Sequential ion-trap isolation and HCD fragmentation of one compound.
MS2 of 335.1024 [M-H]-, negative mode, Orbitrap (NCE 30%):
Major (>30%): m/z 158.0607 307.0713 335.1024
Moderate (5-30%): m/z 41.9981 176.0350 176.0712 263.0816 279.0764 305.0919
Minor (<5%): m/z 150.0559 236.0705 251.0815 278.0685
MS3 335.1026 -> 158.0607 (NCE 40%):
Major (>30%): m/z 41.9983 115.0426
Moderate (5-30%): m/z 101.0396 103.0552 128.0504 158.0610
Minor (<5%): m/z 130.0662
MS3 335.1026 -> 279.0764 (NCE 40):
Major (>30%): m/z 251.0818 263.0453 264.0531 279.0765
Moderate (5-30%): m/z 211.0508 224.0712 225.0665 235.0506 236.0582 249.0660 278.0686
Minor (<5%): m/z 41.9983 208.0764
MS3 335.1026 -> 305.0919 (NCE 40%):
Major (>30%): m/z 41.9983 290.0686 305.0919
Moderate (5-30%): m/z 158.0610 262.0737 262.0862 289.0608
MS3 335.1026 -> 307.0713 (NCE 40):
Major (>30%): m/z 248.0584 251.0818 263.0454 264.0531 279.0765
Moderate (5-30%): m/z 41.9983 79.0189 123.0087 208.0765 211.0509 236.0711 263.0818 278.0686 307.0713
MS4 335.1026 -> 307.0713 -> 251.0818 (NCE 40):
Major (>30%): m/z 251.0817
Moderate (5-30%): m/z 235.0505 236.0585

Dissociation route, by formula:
C19H15N2O4- -(C9H7NO3)-> C10H8NO-
C19H15N2O4- -(C3H4O)-> C16H11N2O3-
C19H15N2O4- -(CH2O)-> C18H13N2O3-
C19H15N2O4- -(C2H4)-> C17H11N2O4- -(C2O2)-> C15H11N2O2-
{"formula": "C19H16N2O4", "smiles": "Cn1cc(C(=O)Nc2ccc3c(c2)OCCO3)c2ccccc2c1=O", "name": "CeMMEC1"}
